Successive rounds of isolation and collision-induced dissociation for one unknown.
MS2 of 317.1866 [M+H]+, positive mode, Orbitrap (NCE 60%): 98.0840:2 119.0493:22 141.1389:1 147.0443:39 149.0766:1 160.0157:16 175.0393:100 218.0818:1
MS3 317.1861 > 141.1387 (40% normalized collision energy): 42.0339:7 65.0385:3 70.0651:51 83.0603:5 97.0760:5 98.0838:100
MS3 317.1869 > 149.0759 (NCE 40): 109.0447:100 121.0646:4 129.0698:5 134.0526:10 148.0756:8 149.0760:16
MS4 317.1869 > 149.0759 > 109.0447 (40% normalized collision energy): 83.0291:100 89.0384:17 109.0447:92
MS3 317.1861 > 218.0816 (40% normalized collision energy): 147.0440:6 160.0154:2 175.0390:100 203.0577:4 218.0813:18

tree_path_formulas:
C18H25N2O3+ -(C10H8O3)-> C8H17N2+
C18H25N2O3+ -(C6H13N)-> C12H12NO3+
Best-fit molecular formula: C18H24N2O3. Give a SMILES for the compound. COc1ccc2occ(C(=O)N3CCN(C)CC3C(C)C)c2c1.
